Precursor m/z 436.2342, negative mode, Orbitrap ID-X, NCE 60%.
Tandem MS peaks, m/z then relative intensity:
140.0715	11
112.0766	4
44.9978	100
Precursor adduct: [M+HCOO]-. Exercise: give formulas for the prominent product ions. 140.0715 C7H10NO2-, 112.0766 C6H10NO-, 44.9978 CHO2-. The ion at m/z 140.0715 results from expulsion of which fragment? C16H24O5. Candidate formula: C22H33NO5. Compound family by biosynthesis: Terpenoids > Sesquiterpenoids. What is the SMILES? CC(=O)NC(C(=O)OC1CCC(C)(C)C2CCC3=C(COC3=O)C12C)C(C)C. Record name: Purpuride.
